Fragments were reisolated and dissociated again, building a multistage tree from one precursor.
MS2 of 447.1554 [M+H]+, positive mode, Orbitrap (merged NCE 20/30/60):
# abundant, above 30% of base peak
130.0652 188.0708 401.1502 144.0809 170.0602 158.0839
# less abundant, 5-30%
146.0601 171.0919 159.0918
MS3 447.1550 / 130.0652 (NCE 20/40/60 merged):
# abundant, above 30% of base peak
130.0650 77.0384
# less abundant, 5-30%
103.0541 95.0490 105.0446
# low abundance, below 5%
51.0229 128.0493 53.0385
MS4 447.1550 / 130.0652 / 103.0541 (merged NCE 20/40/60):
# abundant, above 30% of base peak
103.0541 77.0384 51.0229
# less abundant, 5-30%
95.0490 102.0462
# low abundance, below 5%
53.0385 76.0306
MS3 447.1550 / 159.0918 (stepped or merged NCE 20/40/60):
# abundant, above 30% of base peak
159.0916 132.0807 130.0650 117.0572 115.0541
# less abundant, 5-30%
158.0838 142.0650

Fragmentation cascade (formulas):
C25H23N2O6+, minus C16H15NO6 gives C9H8N+, minus CHN gives C8H7+
C25H23N2O6+, minus C15H12O6 gives C10H11N2+
formula: C25H22N2O6
smiles: O=C(COc1ccc2c3c(c(=O)oc2c1)CCC3)NC(Cc1c[nH]c2ccccc12)C(=O)O
